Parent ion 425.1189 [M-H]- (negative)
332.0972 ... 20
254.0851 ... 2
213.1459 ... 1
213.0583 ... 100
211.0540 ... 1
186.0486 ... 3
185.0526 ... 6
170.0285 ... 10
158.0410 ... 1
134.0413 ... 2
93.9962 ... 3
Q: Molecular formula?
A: C20H19FN6O2S
Q: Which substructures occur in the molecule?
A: sulfonamide; benzene ring; aryl fluoride
Q: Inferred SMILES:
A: c1(C(C)Nc2ccc3nnc(-c4ccc(F)cc4)n3n2)ccc(S(=O)(=O)NC)cc1
Q: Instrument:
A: Bruker timsTOF Pro 2
Q: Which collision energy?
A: 40 eV
Q: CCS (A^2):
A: 190.6
